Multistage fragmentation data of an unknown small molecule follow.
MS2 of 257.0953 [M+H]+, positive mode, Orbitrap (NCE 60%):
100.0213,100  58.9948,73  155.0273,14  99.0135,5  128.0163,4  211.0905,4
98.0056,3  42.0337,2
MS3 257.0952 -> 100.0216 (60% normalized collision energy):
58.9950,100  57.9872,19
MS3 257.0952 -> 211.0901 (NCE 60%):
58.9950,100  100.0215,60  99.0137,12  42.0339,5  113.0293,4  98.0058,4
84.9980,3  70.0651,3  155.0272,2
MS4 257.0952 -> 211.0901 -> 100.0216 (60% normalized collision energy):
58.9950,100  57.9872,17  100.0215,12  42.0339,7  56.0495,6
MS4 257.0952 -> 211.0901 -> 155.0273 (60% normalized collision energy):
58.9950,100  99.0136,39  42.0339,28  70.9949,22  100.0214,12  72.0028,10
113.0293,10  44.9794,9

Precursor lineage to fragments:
C11H17N2O3S+ -(C7H11NO3)-> C4H6NS+
C11H17N2O3S+ -(CH2O2)-> C10H15N2OS+ -(C6H9NO)-> C4H6NS+
C11H17N2O3S+ -(CH2O2)-> C10H15N2OS+ -(C4H8)-> C6H7N2OS+
{"formula": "C11H16N2O3S", "smiles": "Cc1ncc(C(=O)NC(CC(C)C)C(=O)O)s1"}
